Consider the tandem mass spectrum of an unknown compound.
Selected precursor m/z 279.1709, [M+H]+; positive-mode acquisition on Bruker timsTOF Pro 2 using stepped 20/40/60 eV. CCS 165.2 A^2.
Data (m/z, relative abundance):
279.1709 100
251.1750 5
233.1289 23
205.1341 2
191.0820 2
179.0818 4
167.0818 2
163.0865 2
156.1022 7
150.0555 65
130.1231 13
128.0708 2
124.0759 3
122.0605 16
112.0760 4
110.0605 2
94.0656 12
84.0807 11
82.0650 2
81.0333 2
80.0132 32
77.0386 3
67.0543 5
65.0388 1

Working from [M+H]+: M = 279.1709 - 1.0073 = 278.1636 Da.
Only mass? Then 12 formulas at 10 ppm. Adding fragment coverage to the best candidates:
C8H22N8OS -0.4 ppm, 55%
C15H22N2O3 +2.1 ppm, 98%
C10H23ClN6O +5.2 ppm, 62%
C9H23N6O2P +5.8 ppm, 44%
C8H19FN8O2 +7.6 ppm, 46%
Fragment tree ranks C15H22N2O3 first (+2.1 ppm, RDBE 6).
Breaking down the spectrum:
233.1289 C13H17N2O2+, loss of ethanol (C2H6O)
156.1022 C8H14NO2+, loss of C7H9NO
150.0555 C8H8NO2+, loss of C7H15NO
130.1231 C7H16NO+, loss of C8H7NO2
122.0605 C7H8NO+, loss of C8H15NO2
94.0656 C6H8N+, loss of C9H15NO3
84.0807 C5H10N+, loss of C10H13NO3
80.0132 C4H2NO+, loss of C11H21NO2
67.0543 C5H7+, loss of C10H16N2O3
Fragments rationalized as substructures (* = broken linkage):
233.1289 *CC1CCN(C(=O)c2onc3c2CCCC3)C1
156.1022 *C(=O)N1CCC(COCC)C1
150.0555 *C(=O)c1onc2c1CCCC2
130.1231 *N1CCC(COCC)C1
Annotation: CCOCC1CCN(C(=O)c2onc3c2CCCC3)C1, C15H22N2O3
